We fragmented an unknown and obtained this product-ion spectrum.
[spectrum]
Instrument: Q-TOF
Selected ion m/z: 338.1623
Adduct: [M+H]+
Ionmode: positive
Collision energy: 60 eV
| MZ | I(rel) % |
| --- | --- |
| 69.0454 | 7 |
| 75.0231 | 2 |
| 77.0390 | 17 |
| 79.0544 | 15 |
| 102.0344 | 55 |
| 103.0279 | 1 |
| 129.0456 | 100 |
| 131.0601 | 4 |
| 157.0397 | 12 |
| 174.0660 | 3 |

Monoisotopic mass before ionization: 337.1539
Which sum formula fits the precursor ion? C18H20N5O2+
Which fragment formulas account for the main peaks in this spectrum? 157.0397 C9H5N2O+, 131.0601 C8H7N2+, 129.0456 C8H5N2+, 102.0344 C7H4N+, 79.0544 C6H7+, 77.0390 C6H5+, 69.0454 C3H5N2+
Fragment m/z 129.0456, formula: C8H5N2+
What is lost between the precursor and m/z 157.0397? C9H15N3O
Empirical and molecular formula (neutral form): C18H19N5O2
How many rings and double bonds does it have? 12
What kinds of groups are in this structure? amide, alcohol, pyridine, pyrazole
Structure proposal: C(C1CC(O)C(NC(=O)c2cnc3cccnc3c2)C1)n1cccn1
Substance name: rac-N-[(1R,2R)-2-hydroxy-4-[(1H-pyrazol-1-yl)methyl]cyclopentyl]-1,5-naphthyridine-3-carboxamide
